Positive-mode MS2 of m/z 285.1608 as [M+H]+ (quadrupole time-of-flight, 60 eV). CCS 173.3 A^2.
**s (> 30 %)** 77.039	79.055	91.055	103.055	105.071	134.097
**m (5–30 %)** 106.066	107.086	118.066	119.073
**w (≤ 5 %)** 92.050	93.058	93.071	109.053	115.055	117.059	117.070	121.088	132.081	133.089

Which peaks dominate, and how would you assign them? 134.097 C9H12N+, 105.071 C8H9+, 91.055 C7H7+, 79.055 C6H7+, 77.039 C6H5+. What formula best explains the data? C17H20N2O2. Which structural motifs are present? amide, methoxy, aniline nitrogen, benzene ring. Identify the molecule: 2-[(3,5-dimethylphenyl)amino]-N-(4-methoxyphenyl)acetamide. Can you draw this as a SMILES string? COc1ccc(NC(=O)CNc2cc(C)cc(C)c2)cc1.
